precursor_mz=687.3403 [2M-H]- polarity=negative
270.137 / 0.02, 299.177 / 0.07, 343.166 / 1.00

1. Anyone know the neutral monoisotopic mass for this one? 344.1736
2. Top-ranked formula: C19H24N2O4
3. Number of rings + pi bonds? 9
4. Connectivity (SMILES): C1CC(C(=O)O)CCN1c1ccnc2cc(OCC)c(OCC)cc12
5. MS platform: Bruker timsTOF Pro 2
6. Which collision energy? 40 eV
7. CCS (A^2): 259.8
